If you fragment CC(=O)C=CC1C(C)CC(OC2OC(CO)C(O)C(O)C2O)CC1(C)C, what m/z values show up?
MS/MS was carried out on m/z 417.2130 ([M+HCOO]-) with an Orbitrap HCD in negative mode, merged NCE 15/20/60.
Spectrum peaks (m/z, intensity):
strong (>30%): 44.9978
medium (5-30%): 371.2057 417.2106
weak (<5%): 161.0457
